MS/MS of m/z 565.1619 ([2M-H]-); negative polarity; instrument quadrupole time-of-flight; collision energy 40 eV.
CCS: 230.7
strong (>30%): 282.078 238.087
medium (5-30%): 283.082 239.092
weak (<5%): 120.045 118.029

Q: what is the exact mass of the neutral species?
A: 283.0845
Q: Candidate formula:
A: C16H13NO4
Q: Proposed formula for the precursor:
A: C32H25N2O8-
Q: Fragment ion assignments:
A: 282.078 C16H12NO4-, 238.087 C15H12NO2-, 120.045 C7H6NO-
Q: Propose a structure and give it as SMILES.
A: O=C(O)c1cccc(C(=O)NC2COc3ccccc32)c1
